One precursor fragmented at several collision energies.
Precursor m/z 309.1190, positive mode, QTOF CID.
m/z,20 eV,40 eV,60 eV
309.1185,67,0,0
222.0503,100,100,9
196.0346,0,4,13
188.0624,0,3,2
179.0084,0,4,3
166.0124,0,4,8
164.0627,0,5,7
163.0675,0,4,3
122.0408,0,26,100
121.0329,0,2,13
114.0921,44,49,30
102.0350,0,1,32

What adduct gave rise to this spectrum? [M+H]+. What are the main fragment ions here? 222.0503 C10H9FN3S+, 196.0346 C8H7FN3S+, 114.0921 C6H12NO+. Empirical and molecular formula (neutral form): C14H17FN4OS. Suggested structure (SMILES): c1(-c2nnc(SCCN3CCOCC3)[nH]2)ccccc1F.
